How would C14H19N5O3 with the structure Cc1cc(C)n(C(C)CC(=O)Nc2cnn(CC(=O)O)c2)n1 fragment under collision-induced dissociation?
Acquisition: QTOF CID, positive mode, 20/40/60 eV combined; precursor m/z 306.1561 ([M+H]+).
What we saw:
69.035	14
86.025	4
96.056	7
97.077	87
107.061	3
112.051	2
123.092	17
135.056	5
136.064	10
140.046	10
142.062	2
164.083	48
165.103	87
192.077	8
210.088	100
306.157	30
Ion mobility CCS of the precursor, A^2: 175.1
